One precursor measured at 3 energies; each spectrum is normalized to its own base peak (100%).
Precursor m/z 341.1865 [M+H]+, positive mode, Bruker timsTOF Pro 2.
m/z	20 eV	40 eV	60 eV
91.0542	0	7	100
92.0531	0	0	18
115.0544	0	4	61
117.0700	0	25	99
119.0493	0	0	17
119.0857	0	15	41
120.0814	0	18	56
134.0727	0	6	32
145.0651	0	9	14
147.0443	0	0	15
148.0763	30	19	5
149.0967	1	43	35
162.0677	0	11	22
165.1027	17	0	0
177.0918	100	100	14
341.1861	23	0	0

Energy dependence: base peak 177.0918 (C11H13O2+) at low CE -> 91.0542 (C7H7+) at high CE.
- Major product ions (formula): 177.0918 C11H13O2+; 165.1027 C9H13N2O+; 162.0677 C10H10O2+; 149.0967 C10H13O+; 148.0763 C9H10NO+; 147.0443 C9H7O2+; 145.0651 C10H9O+; 134.0727 C9H10O+
- Determine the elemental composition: C20H24N2O3
- Proposed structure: C1COc2c(OC)cc(C)cc2C1NC(=O)CCCc1ccccn1
